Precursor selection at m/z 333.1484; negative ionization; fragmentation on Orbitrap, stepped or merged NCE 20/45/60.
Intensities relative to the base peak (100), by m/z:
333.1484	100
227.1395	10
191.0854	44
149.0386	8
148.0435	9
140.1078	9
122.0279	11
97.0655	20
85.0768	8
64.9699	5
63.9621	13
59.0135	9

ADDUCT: [M-H]-
FORMULA: C14H26N2O5S
SMILES: CCCS(=O)(=O)N1CCN(C(=O)CC(C)(C)CC(=O)O)CC1
